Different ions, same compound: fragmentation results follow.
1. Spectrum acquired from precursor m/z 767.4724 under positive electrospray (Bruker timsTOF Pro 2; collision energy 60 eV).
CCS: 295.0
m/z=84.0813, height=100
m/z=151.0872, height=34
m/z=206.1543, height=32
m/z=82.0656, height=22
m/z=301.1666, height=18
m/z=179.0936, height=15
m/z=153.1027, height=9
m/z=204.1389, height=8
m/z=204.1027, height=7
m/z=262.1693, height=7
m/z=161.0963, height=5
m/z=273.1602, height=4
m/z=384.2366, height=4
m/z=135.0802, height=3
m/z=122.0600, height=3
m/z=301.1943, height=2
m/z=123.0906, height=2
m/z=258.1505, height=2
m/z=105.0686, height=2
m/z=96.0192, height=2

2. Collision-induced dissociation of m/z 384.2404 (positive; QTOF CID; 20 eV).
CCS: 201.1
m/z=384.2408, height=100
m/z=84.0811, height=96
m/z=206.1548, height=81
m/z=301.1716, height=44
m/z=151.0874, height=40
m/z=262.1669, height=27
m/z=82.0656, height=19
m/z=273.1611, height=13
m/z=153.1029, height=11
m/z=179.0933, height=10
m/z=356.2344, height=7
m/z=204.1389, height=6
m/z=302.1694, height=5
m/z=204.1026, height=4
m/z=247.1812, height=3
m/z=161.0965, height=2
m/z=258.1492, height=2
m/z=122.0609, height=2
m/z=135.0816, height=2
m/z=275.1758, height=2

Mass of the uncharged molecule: 383.2326 from 767.4724 as [2M+H]+; 383.2331 from 384.2404 as [M+H]+.
formula	C21H29N5O2
fragments	from the [2M+H]+ precursor, 301.1666 C16H21N4O2+, 206.1543 C13H20NO+, 179.0936 C8H11N4O+, 84.0813 C5H10N+, 82.0656 C5H8N+
smiles	Cc1cccc(C)c1OC1CCN(C(=O)c2cn(C3CCNCC3)nn2)CC1
